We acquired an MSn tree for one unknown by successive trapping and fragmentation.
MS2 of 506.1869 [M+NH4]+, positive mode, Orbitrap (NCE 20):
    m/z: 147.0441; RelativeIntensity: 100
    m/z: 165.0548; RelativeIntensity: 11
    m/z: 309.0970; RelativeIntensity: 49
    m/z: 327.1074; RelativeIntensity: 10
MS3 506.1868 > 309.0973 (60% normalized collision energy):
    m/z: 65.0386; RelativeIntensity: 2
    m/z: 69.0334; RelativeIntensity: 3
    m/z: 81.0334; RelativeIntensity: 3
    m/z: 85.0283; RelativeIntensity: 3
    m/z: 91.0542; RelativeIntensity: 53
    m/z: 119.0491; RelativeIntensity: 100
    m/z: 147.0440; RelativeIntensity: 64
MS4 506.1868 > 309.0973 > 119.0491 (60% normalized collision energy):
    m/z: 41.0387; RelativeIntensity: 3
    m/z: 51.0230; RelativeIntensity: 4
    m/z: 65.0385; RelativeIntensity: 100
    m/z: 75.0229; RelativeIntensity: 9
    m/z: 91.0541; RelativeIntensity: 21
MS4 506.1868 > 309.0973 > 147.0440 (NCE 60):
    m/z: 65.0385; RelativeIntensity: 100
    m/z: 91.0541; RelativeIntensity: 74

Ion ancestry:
C21H32NO13+ -(C6H15NO6)-> C15H17O7+ -(C7H10O6)-> C8H7O+
C21H32NO13+ -(C6H15NO6)-> C15H17O7+ -(C6H10O5)-> C9H7O2+
FORMULA: C21H28O13
SMILES: O=C(C=Cc1ccc(O)cc1)OCC1OC(OC2(CO)OC(CO)C(O)C2O)C(O)C(O)C1O
NAME: alpha-D-Glucopyranoside, beta-L-fructofuranosyl 6-O-[(2E)-3-(4-hydroxyphenyl)-1-oxo-2-propen-1-yl]-
